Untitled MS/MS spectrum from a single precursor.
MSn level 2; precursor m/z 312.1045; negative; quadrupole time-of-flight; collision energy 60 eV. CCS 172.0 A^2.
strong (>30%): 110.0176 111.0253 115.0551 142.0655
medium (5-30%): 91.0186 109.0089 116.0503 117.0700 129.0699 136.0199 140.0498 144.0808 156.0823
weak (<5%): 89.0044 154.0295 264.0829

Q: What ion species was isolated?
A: [M-H]-
Q: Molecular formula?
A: C18H16FNO3
Q: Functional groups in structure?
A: amide; phenol; benzene ring; pyrrolidine; aryl fluoride
Q: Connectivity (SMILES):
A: O=C(c1ccc(F)cc1O)N1CCC2(C1)OCc1ccccc12
